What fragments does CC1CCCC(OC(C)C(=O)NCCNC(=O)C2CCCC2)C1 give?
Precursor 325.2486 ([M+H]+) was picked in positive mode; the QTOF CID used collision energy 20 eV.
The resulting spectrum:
(229.155 999) [C11H21N2O3+]
(115.087 258) [C5H11N2O+]
(133.098 250) [C5H13N2O2+]
(325.248 146) [C18H33N2O3+]
(116.071 116) [C5H10NO2+]
(211.181 46) [C12H23N2O+]
(212.129 45) [C11H18NO3+]
(97.101 41) [C7H13+]
(140.108 39) [C8H14NO+]
(211.144 36) [C11H19N2O2+]
(157.134 36) [C8H17N2O+]
(97.065 21) [C6H9O+]
Collision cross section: 192.9
